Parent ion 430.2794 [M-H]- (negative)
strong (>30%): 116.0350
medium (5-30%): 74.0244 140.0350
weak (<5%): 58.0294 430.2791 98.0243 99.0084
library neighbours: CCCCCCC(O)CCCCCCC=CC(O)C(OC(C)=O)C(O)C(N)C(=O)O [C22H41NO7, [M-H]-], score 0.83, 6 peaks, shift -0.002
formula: C22H41NO7
precursor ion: C22H40NO7-
fragments: 140.0350 C6H6NO3-; 116.0350 C4H6NO3-; 74.0244 C2H4NO2-
diagnostic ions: 74.0244 = glycinate
class: Ceramides
groups: carboxylic acid; amide; alcohol
smiles: CCCCCCC(O)CCCCCCC=CC(O)C(O)C(O)C(NC(C)=O)C(=O)O
name: Sphingofungin D
main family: Trichocomaceae
instrument: Orbitrap ID-X
collision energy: NCE 30%
